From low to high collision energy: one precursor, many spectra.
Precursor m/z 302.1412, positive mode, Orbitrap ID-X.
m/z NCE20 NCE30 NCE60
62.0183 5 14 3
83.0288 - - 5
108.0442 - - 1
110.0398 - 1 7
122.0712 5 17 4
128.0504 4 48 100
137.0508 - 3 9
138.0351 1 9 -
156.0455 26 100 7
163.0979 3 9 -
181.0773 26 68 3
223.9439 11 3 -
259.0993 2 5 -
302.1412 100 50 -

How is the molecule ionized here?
[M+H]+
Which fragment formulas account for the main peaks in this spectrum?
181.0773 C9H10FN2O+; 122.0712 C6H8N3+
Formula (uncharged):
C15H16FN5O
Which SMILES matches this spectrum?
Cc1cc(F)cnc1C(=O)N1CCN(c2ncccn2)CC1
